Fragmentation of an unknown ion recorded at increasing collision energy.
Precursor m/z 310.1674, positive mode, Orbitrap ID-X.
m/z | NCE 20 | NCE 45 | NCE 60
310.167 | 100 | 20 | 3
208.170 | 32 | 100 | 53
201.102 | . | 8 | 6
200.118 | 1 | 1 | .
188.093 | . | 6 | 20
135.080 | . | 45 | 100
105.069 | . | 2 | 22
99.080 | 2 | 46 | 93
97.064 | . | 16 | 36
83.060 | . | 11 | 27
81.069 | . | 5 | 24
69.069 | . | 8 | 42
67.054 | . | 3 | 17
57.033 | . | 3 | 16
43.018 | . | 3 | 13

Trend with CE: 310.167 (C16H25ClN3O+) dominant early, 135.080 (C9H11O+) dominant late.
1. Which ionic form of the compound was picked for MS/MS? [M+H]+
2. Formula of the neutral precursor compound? C16H24ClN3O
3. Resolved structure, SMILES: Clc1cnn(C2CC3CCC(C2)N3CC2CCOCC2)c1
